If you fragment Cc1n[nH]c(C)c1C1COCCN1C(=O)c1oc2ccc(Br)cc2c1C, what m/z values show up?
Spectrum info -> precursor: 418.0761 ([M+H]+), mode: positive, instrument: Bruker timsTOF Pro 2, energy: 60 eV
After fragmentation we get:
102.0469: 30 <C8H6+>, 114.0471: 3 <C9H6+>,
139.0876: 3 <C7H11N2O+>, 180.9653: 29 <C8H6Br+>,
192.9659: 5 <C9H6Br+>, 208.9603: 6 <C9H6BrO+>,
236.9552: 100 <C10H6BrO2+>
